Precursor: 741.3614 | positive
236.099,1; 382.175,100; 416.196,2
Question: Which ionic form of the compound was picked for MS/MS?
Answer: [2M+Na]+
Question: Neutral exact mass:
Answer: 359.1845
Question: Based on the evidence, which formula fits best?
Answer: C19H25N3O4
Question: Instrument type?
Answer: Bruker timsTOF Pro 2
Question: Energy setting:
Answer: 40 eV
Question: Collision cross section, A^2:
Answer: 280.1
